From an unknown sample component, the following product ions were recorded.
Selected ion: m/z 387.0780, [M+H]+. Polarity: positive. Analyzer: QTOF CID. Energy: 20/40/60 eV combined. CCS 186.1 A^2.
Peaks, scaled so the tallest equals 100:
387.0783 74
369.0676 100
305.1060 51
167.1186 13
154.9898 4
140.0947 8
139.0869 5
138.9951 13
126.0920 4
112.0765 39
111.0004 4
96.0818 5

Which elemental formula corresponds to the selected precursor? C16H20ClN2O5S+
Which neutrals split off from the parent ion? H2O (water) to 369.0676
What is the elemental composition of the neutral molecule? C16H19ClN2O5S
Best-matching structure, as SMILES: CN1CCC2(CCN(S(=O)(=O)c3ccc(C(=O)O)c(Cl)c3)CC2)C1=O
